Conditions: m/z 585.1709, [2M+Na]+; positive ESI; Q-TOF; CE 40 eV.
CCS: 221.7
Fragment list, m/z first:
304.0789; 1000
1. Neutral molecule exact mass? 281.0899
2. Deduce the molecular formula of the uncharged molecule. C13H15NO6
